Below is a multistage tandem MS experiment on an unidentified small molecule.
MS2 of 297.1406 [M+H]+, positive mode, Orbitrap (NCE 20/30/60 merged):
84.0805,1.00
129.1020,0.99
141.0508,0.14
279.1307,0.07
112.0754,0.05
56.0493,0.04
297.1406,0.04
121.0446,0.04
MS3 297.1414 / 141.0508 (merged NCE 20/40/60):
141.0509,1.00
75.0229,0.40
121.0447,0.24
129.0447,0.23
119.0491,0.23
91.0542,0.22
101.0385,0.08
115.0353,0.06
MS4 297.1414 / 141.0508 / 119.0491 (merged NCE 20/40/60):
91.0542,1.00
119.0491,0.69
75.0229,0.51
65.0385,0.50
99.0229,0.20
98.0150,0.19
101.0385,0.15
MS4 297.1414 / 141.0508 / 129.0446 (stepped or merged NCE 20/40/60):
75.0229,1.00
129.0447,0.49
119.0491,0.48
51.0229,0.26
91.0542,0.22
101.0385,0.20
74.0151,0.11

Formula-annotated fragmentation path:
C15H19F2N2O2+, minus C7H12N2O2 gives C8H7F2+
1. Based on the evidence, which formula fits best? C15H18F2N2O2
2. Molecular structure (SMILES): O=C(CCc1cccc(F)c1F)NC1CCCCNC1=O
